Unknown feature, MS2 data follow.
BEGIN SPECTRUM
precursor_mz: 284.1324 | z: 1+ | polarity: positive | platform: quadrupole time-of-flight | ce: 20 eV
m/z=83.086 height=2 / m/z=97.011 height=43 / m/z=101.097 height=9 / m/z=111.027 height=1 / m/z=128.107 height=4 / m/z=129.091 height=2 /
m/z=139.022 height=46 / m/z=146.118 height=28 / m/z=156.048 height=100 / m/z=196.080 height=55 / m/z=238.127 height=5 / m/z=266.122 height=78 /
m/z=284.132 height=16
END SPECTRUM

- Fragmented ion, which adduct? [M+H]+
- What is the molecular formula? C14H21NO3S
- In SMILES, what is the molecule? CC(C)(NC(=O)CCc1cccs1)C(C)(C)C(=O)O
